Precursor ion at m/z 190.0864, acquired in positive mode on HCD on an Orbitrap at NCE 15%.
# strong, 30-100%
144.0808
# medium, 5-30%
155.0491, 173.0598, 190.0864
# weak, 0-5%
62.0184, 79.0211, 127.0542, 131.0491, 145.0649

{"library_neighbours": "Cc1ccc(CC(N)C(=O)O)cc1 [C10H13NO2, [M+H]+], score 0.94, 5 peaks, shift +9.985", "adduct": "[M+H]+", "neutral_mass": "189.0790", "candidate_formulas": "C11H11NO2 (+0.8 ppm)", "formula": "C11H11NO2", "fragments": "173.0598 C11H9O2+; 155.0491 C11H7O+; 144.0808 C10H10N+", "smiles": "C(c1ccc(C#C)cc1)C(N)C(=O)O"}
